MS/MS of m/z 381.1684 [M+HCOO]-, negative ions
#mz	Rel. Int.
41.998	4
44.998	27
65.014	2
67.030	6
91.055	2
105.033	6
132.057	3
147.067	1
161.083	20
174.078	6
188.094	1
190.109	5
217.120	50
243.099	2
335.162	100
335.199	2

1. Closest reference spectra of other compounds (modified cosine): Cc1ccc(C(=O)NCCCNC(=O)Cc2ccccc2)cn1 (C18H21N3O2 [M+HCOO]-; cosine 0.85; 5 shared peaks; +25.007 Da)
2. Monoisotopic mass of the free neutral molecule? 336.1699
3. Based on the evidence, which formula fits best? C18H20N6O
4. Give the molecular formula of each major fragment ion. 335.162 C18H19N6O-; 217.120 C10H13N6-; 190.109 C9H12N5-; 174.078 C8H8N5-; 161.083 C8H9N4-; 105.033 C5H3N3-; 67.030 C3H3N2-; 41.998 CNO-
5. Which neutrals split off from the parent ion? CH2O2 (formic acid from the adduct) to 335.162
6. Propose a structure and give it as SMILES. Cc1nc(NCCNC(=O)Cc2ccccc2)cc(-n2cccn2)n1
7. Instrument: Orbitrap ID-X, MSn scans merged into one pseudo-MS2
8. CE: stepped or merged NCE 15/20/40/60
